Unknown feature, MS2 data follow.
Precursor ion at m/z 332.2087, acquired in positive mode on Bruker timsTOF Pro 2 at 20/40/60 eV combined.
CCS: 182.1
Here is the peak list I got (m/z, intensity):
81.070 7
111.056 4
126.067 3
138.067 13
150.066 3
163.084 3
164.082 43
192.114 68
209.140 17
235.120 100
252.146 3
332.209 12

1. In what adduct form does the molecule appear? [M+H]+
2. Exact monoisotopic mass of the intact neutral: 331.2008
3. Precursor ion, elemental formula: C17H26N5O2+
4. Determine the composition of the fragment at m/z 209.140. C10H17N4O+
5. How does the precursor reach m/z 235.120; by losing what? C6H11N
6. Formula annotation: C17H25N5O2
7. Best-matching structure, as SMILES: Cn1ccnc(N2CCCC(NC(=O)NC3C=CCCC3)C2)c1=O
